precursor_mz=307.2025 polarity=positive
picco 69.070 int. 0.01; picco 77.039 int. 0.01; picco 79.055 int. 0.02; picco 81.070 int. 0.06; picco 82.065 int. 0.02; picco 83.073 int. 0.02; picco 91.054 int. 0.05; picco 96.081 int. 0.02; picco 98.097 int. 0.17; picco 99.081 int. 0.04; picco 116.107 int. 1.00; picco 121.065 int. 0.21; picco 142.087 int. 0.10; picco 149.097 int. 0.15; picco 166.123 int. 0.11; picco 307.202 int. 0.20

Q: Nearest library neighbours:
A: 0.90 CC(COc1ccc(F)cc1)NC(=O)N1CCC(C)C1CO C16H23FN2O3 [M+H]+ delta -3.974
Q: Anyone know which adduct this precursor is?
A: [M+H]+
Q: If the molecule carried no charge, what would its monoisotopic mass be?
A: 306.1943
Q: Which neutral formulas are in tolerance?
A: C14H27FN2O4 (-0.9 ppm), C17H26N2O3 (+2.9 ppm), C15H28F2N2S (+3.6 ppm), C14H30N2O3S (-8.1 ppm), C17H29ClF2 (+8.6 ppm); 14 CHNOPSFCl formulas within 10 ppm
Q: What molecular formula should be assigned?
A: C17H26N2O3
Q: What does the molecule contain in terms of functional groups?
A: alcohol, methoxy, urea, benzene ring, pyrrolidine
Q: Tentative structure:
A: COc1cccc(CC(C)NC(=O)N2CCC(C)C2CO)c1
Q: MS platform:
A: Bruker timsTOF Pro 2
Q: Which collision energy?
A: stepped 20/40/60 eV
Q: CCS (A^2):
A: 166.6
